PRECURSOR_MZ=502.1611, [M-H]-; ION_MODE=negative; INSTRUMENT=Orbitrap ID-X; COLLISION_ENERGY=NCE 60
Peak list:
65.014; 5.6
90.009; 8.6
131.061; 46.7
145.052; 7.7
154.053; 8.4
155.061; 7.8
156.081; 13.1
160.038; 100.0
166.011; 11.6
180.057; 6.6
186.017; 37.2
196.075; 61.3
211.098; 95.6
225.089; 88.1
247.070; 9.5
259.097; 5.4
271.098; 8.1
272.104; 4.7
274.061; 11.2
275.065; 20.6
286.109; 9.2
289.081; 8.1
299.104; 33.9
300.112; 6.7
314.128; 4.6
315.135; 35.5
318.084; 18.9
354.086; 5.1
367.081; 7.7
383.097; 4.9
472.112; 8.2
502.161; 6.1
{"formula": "C26H20F3N7O", "groups": "amide; aniline nitrogen; benzene ring; pyridine; pyrazole; pyrimidine; trifluoromethyl", "name": "NVP-BHG712 isomer", "smiles": "Cc1ccc(C(=O)Nc2cccc(C(F)(F)F)c2)cc1Nc1nc(-c2cccnc2)nc2nn(C)cc12"}
